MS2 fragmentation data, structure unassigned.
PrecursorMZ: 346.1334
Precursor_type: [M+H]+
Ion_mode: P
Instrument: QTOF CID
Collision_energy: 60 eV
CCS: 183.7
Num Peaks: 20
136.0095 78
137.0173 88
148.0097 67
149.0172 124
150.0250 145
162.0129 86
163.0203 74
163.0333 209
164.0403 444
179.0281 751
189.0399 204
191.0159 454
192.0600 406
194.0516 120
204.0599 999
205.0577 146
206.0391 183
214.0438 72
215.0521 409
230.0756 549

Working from [M+H]+: M = 346.1334 - 1.0073 = 345.1261 Da.
10 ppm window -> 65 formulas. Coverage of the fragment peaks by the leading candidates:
C16H19N5O2S +0.5 ppm, 94%
C14H21FN3O4P +2.2 ppm, 89%
C9H22ClFN7O2P +4.7 ppm, 92%
C8H18ClF2N9O2 +6.1 ppm, 92%
Parsimony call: C16H19N5O2S (+0.5 ppm, RDBE 10) beats C8H18ClF2N9O2, which covers the fragments equally but needs more heteroatom kinds.
Interpretation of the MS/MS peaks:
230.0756 C12H12N3S+, loss of C4H8N2O2
204.0599 C10H10N3S+, loss of C6H10N2O2
192.0600 C9H10N3S+, loss of C7H10N2O2
164.0403 C8H8N2S+, loss of C8H12N3O2
163.0333 C8H7N2S+, loss of C8H13N3O2
Annotated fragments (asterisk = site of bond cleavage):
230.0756 *C1CC(*)N(c2ncnc3sc(CC)cc23)C1
192.0600 *CN(*)c1ncnc2sc(CC)cc12
164.0403 *c1ncnc2sc(CC)cc12
163.0333 *c1ncnc2sc(CC)cc12
Conclusion: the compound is CCc1cc2c(N3CC(OC)CC3c3nnc(C)o3)ncnc2s1, formula C16H19N5O2S.
